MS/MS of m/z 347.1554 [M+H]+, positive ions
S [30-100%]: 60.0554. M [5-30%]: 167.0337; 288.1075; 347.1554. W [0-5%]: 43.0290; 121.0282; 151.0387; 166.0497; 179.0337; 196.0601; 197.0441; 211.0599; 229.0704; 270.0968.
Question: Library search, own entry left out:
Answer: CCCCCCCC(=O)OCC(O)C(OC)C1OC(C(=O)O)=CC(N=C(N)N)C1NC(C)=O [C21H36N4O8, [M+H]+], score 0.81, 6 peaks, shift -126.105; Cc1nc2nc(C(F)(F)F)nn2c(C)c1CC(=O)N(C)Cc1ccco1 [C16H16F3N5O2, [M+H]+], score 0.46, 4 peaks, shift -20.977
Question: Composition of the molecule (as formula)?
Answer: C13H22N4O7
Question: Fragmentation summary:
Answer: 288.1075 C12H18NO7+; 229.0704 C10H13O6+; 211.0599 C10H11O5+; 197.0441 C9H9O5+; 167.0337 C8H7O4+; 60.0554 CH6N3+
Question: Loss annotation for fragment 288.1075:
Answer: CH5N3
Question: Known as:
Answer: Laninamivir
Question: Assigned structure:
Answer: COC(C(O)CO)C1OC(C(=O)O)=CC(N=C(N)N)C1NC(C)=O
Question: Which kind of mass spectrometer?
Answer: Orbitrap ID-X
Question: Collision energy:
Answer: NCE 20
